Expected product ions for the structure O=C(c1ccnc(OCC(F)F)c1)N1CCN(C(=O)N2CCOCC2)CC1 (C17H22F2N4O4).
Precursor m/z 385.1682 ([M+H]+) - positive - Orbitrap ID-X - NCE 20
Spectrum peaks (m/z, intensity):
INTENSE (over 30%) at m/z 114.055 [C5H8NO2+].
MODERATE (5 to 30%) at m/z 186.036 [C8H6F2NO2+],316.111,385.168 [C17H23F2N4O4+].
FAINT (up to 5%) at m/z 70.029 [C3H4NO+],298.100 [C13H14F2N3O3+].
